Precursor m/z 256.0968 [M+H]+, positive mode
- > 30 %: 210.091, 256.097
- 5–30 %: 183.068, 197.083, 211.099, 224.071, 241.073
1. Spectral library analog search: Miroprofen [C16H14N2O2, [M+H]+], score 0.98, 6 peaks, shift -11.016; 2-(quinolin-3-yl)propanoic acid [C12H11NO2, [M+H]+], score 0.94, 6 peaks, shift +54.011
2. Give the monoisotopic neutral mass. 255.0895
3. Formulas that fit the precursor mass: C15H13NO3 (-0.1 ppm), C6H15FN5O3P (-0.5 ppm), C13H15F2NS (+0.8 ppm), C7H15ClFN5O2 (-1.2 ppm), C10H14ClN5O (+3.3 ppm); 12 CHNOPSFCl formulas within 5 ppm
4. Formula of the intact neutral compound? C15H13NO3
5. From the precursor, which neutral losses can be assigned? CH3 (a methyl radical) to 241.073, CH2O2 (formic acid (or H2O + CO)) to 210.091
6. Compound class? 1-benzopyrans
7. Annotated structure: CC(C(=O)O)c1ccc2c(c1)Cc1cccnc1O2
8. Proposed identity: pranoprofen
9. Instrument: Orbitrap ID-X
10. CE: NCE 20/60 merged
